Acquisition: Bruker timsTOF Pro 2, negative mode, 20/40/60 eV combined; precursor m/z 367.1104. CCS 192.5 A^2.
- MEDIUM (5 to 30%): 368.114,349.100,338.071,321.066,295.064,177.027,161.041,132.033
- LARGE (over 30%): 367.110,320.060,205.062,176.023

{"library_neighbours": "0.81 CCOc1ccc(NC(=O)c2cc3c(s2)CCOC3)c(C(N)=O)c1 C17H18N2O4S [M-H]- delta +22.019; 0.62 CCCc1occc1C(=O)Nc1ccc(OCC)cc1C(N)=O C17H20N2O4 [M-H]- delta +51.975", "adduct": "[M-H]-", "formula": "C20H17FN2O4", "smiles": "CCOc1ccc(NC(=O)c2ccc(-c3ccc(F)cc3)o2)c(C(N)=O)c1"}
